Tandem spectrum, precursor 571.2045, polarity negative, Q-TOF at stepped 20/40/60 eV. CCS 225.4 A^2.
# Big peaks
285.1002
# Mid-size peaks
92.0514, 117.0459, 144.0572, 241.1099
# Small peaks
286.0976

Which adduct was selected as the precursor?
[2M-H]-
Molecular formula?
C14H14N4O3
Product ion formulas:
285.1002 C14H13N4O3-; 241.1099 C13H13N4O-; 144.0572 C8H6N3-
Moieties:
carboxylic acid, amide, benzene ring, pyrrolidine
Proposed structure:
O=C(O)C1CCN(C(=O)c2cnn(-c3ccccc3)n2)C1
